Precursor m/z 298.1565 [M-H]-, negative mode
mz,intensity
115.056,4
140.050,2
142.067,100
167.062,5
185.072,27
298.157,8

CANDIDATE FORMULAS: C17H21N3O2 (+1.3 ppm), C16H26ClNO2 (-4.8 ppm), C13H27ClFNO3 (-8.6 ppm); 23 CHNOPSFCl formulas within 10 ppm
FORMULA: C17H21N3O2
FRAGMENTS: 185.072 C11H9N2O-, 167.062 C11H7N2-, 142.067 C10H8N-
SMILES: NC1CC(O)C(CNC(=O)c2ccc(-c3ccccc3)[nH]2)C1
NAME: rac-N-{[(1R,2R,4S)-4-amino-2-hydroxycyclopentyl]methyl}-5-phenyl-1H-pyrrole-2-carboxamide
INSTRUMENT: Bruker timsTOF Pro 2
COLLISION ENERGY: 40 eV
CCS: 179.2
